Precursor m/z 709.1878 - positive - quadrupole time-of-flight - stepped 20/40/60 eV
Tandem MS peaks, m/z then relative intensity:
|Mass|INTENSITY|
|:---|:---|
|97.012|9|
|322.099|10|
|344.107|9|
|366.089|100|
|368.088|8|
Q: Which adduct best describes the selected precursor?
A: [2M+Na]+
Q: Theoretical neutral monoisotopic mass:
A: 343.0991
Q: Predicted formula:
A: C17H17N3O3S
Q: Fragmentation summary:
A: 322.099 C16H17N3NaOS+
Q: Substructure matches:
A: amide, benzene ring, thiophene
Q: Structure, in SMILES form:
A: Cc1ccccc1-c1noc(=O)n1CC(=O)N(C)Cc1cccs1
